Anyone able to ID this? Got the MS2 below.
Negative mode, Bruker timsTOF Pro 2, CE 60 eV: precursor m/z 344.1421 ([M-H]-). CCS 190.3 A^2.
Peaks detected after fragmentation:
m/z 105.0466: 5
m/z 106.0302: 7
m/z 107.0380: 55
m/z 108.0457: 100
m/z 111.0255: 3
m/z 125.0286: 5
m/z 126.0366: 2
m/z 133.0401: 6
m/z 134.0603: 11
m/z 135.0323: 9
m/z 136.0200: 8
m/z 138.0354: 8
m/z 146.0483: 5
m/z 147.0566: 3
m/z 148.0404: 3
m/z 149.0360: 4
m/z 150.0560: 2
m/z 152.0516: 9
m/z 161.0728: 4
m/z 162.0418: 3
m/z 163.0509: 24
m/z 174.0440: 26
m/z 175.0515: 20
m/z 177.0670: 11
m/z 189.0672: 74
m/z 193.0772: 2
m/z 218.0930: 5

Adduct [M-H]- -> M = 344.1421 + 1.0073 = 345.1494 Da
Of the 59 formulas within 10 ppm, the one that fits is C18H20FN3O3 (+1.5 ppm, RDBE 10).
Candidate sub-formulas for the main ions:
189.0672 C10H9N2O2-, loss of C8H10FNO
177.0670 C9H9N2O2-, loss of C9H10FNO
175.0515 C9H7N2O2-, loss of C9H12FNO
174.0440 C9H6N2O2-, loss of C9H13FNO
163.0509 C8H7N2O2-, loss of C10H12FNO
108.0457 C6H6NO-, loss of C12H13FN2O2
107.0380 C6H5NO-, loss of C12H14FN2O2
Our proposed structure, COc1cc(F)ccc1N1CCN(C(=O)c2c[nH]c(=O)cc2C)CC1, matches the formula C18H20FN3O3.
